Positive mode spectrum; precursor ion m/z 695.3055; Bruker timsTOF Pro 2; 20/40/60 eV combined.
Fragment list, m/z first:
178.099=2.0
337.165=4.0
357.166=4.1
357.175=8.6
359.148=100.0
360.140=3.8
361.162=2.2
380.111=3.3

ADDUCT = [2M+Na]+
NEUTRAL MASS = 336.1586
FORMULA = C19H20N4O2
FRAGMENTS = 359.148 C19H20N4NaO2+
NAME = 3-phenyl-N-{3-[2-(1H-1,2,4-triazol-1-yl)ethoxy]phenyl}propanamide
SMILES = O=C(CCc1ccccc1)Nc1cccc(OCCn2cncn2)c1
